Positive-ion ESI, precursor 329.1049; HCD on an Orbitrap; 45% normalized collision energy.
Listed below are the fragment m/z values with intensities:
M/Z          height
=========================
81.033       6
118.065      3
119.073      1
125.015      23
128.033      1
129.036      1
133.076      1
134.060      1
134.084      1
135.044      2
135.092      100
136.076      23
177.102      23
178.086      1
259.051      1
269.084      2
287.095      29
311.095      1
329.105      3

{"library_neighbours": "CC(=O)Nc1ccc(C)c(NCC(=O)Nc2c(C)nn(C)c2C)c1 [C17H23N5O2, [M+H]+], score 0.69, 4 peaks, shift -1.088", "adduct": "[M+H]+", "formula": "C18H17ClN2O2", "rdbe": "11", "smiles": "CC(=O)N1CCc2ccc(NC(=O)Cc3ccc(Cl)cc3)cc21"}
